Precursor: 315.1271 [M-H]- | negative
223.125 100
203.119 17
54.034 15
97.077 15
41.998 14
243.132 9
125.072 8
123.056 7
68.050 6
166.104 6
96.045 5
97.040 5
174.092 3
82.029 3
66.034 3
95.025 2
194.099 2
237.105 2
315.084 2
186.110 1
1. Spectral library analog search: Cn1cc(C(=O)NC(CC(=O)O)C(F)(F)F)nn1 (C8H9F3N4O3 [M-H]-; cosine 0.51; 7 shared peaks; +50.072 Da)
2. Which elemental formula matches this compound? C13H18F2N4O3
3. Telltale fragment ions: 41.998 = cyanate
4. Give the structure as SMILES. CC(NC(=O)c1cn(CC(=O)O)nn1)C1CCC(F)(F)CC1
5. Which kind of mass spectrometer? Orbitrap ID-X
6. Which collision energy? 30% (normalized)
